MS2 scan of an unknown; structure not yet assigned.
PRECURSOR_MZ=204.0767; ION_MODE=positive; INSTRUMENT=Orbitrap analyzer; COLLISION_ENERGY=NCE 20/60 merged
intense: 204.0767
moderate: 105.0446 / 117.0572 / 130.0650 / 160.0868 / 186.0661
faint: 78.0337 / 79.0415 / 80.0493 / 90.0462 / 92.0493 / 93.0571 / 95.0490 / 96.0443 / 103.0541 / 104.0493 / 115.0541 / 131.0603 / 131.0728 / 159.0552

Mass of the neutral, [M+H]+ basis: 204.0767 - 1.0073 = 203.0694 Da
Against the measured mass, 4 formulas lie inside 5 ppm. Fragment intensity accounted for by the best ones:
C10H9N3O2 -0.3 ppm, 100%
C7H13ClF3N +2.8 ppm, 0%
C5H10ClN7 +4.0 ppm, 4%
C5H12F3N3S -4.8 ppm, 7%
Only C10H9N3O2 explains m/z 160.0868, assigning it to C9H10N3+; C5H12F3N3S does not.
The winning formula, C10H9N3O2, shows a -0.3 ppm deviation and RDBE 8.
Product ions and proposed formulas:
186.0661 C10H8N3O+, loss of water (H2O)
160.0868 C9H10N3+, loss of carbon dioxide (CO2)
These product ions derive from Cn1cc(C(=O)O)c(-c2ccncc2)n1, molecular formula C10H9N3O2.
